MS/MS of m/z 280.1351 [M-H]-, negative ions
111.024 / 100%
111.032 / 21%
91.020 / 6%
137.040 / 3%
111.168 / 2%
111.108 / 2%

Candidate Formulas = C11H19N7S (+0.4 ppm), C15H20FNO3 (-1.2 ppm), C8H20FN7OS (-3.7 ppm), C10H23N3O4S (+5.2 ppm); 17 CHNOPSFCl formulas within 10 ppm
Formula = C15H20FNO3
Precursor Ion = C15H19FNO3-
Smiles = CC(Oc1cccc(F)c1)C(=O)NC(C)C1CCOC1
Instrument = Bruker timsTOF Pro 2
Collision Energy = 40 eV
Ccs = 165.1
